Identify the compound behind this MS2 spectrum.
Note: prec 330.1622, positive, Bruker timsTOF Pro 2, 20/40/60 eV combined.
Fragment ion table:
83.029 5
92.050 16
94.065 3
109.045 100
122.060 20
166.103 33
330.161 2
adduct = [M+H]+
fragments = 166.103 C10H13FN+, 122.060 C7H8NO+, 109.045 C7H6F+, 94.065 C6H8N+, 92.050 C6H6N+
formula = C18H20FN3O2
rdbe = 10
smiles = C(NC(=O)N(Cc1ccccc1F)C1CC1)c1cccnc1OC
